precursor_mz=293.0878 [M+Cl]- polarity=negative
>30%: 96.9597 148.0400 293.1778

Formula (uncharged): C12H16F2N2O2
Assign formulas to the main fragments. 148.0400 C8H6NO2-
What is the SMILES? Cc1ccc(NC(=O)C(C)N)cc1OCC(F)F
Instrument: Orbitrap ID-X
Energy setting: NCE 15/20/60 merged
